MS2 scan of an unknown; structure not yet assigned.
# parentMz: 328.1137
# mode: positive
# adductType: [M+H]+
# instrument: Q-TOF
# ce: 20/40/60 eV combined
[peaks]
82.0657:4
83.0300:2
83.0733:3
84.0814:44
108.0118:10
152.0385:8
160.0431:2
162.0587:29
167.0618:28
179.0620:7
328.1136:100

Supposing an [M+H]+ ion, M works out to 328.1137 - 1.0073 = 327.1064 Da.
Mass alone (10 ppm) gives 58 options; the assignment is C14H18FN3O3S, error +3.5 ppm, RDBE 7.
Which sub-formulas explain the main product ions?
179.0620 C9H8FN2O+, loss of C5H11NO2S
167.0618 C8H8FN2O+, loss of C6H11NO2S
162.0587 C6H12NO2S+, loss of C8H7FN2O
108.0118 C2H6NO2S+, loss of C12H13FN2O
84.0814 C5H10N+, loss of C9H9FN2O3S; tetrahydropyridinium (piperidine type)
Product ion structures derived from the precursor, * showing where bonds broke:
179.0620 *C(*)N(C)c1nc2c(F)cccc2o1
167.0618 *N(C)c1nc2c(F)cccc2o1
162.0587 *C1CCN(S(C)(=O)=O)CC1
84.0814 *C1CCN(*)CC1
Candidate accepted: CN(c1nc2c(F)cccc2o1)C1CCN(S(C)(=O)=O)CC1, C14H18FN3O3S.
